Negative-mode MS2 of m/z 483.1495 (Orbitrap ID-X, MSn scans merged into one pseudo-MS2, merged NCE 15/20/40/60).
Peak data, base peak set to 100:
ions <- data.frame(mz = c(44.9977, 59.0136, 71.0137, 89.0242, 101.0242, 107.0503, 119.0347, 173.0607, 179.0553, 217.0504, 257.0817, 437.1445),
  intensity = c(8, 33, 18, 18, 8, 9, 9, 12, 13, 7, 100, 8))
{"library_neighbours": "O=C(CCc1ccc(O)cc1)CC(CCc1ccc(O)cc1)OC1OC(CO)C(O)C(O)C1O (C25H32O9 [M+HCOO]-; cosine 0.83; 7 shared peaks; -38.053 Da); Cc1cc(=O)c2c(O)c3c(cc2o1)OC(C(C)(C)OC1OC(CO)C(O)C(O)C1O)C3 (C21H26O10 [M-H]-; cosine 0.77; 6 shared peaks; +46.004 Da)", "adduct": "[M+HCOO]-", "neutral_mass": "438.1526", "candidate_formulas": "C17H28ClFN4O4S (+2.1 ppm), C14H27Cl2F3N6O2 (-2.7 ppm), C21H26O10 (-3.0 ppm); 123 CHNOPSFCl formulas within 5 ppm", "formula": "C21H26O10", "fragments": "257.0817 C15H13O4-; 179.0553 C6H11O6-; 89.0242 C3H5O3-; 71.0137 C3H3O2-; 59.0136 C2H3O2-", "diagnostic_ions": "59.0136 = acetate or sugar cross-ring ion", "class": "Benzopyrans", "np_class": "Polyketides > Chromanes > Chromones", "name": "sec-o-Glucosylhamaudol", "smiles": "c1(=O)cc(C)oc2cc3c(c(O)c12)CC(OC1OC(CO)C(O)C(O)C1O)C(C)(C)O3", "reported_from": "Saposhnikovia divaricata, Angelica japonica, Angelica genuflexa"}
